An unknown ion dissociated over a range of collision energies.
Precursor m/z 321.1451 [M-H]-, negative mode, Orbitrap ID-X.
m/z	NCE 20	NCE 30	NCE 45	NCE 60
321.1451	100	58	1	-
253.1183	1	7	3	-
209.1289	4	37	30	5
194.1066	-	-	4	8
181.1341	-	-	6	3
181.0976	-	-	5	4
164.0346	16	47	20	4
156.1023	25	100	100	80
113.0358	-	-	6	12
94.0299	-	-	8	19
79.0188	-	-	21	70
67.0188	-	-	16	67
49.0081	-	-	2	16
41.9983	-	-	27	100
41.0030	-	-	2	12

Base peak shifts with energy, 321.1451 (C16H21N2O5-) first, then 41.9983 (CNO-) at the top of the ramp.
{"fragments": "209.1289 C11H17N2O2-, 164.0346 C8H6NO3-, 156.1023 C8H14NO2-, 113.0358 C4H5N2O2-, 94.0299 C5H4NO-, 79.0188 C5H3O-, 67.0188 C4H3O-, 49.0081 C4H-", "formula": "C16H22N2O5", "smiles": "CC(NC(=O)c1ccco1)C(=O)N1CCCC(CCC(=O)O)C1"}
